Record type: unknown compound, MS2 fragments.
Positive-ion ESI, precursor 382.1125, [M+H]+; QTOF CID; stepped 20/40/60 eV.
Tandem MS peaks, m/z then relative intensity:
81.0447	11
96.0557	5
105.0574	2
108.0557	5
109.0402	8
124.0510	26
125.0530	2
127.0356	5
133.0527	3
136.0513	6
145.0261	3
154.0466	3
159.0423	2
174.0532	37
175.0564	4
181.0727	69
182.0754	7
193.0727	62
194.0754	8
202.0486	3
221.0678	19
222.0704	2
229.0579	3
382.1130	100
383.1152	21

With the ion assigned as [M+H]+, the free molecule has mass 382.1125 - 1.0073 = 381.1052.
Elemental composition C16H14F3N5O3 (+0.9 ppm, RDBE 11), picked from 131 formulas within 10 ppm.
Annotated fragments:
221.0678 C9H9N4O3+, loss of C7H6F3N
174.0532 C8H7F3N+, loss of C8H8N4O3
127.0356 C7H5F2+, loss of C9H10FN5O3
Observed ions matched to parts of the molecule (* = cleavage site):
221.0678 *C(=O)Cn1cnc2c1c(=O)n(C)c(=O)n2C
These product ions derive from Cn1c(=O)c2c(ncn2CC(=O)Nc2ccc(C(F)(F)F)cc2)n(C)c1=O, molecular formula C16H14F3N5O3.
